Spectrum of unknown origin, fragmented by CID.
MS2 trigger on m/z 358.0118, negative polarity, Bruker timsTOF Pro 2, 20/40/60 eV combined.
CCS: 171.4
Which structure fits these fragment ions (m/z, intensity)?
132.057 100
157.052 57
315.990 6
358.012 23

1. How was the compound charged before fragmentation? [M-H]-
2. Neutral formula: C15H11BrFN5
3. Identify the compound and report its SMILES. NC1=Nc2nc3ccccc3n2C(c2ccc(F)c(Br)c2)N1
4. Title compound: 13-(3-bromo-4-fluorophenyl)-1,8,10,12-tetraazatricyclo[7.4.0.0,2,7]trideca-2,4,6,8,10-pentaen-11-amine
